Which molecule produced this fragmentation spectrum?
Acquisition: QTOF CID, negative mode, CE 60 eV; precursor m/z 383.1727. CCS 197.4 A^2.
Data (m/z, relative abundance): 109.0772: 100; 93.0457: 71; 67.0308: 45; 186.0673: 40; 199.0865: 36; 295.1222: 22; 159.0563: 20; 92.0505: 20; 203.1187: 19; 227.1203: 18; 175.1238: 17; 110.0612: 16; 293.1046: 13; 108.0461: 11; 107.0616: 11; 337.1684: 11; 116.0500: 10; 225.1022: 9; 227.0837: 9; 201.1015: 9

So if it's [M-H]-, the molecule itself is 383.1727 + 1.0073 = 384.1800 Da.
Even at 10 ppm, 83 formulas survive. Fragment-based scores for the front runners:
C20H24N4O4 +0.6 ppm, 100%
C18H26F2N4OS +1.1 ppm, 98%
C14H25N8O3P +3.3 ppm, 100%
C18H29N2O5P -3.7 ppm, 98%
C13H21FN10O3 +4.6 ppm, 100%
Rather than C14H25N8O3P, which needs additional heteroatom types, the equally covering C20H24N4O4 is selected (+0.6 ppm, RDBE 11).
Top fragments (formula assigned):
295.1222 C16H15N4O2-, loss of C4H8O2
203.1187 C12H15N2O-, loss of C8H8N2O3
199.0865 C12H11N2O-, loss of C8H12N2O3
186.0673 C10H8N3O-, loss of C10H15NO3
159.0563 C9H7N2O-, loss of C11H16N2O3
109.0772 C6H9N2-, loss of C14H14N2O4
93.0457 C5H5N2-, loss of C15H18N2O4
92.0505 C6H6N-, loss of C14H17N3O4
67.0308 C3H3N2-, loss of C17H20N2O4
Likely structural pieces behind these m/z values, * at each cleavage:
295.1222 *C1CCCCN1C(=O)c1cccc(NC(=O)c2ccn(*)n2)c1
203.1187 *Nc1cccc(C(=O)N2CCCCC2*)c1
199.0865 *Nc1cccc(C(=O)N2CCCCC2*)c1
186.0673 *c1cccc(NC(=O)c2ccn(*)n2)c1
We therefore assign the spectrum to CC(C)n1ccc(C(=O)Nc2cccc(C(=O)N3CCCCC3C(=O)O)c2)n1, a compound of formula C20H24N4O4.
Why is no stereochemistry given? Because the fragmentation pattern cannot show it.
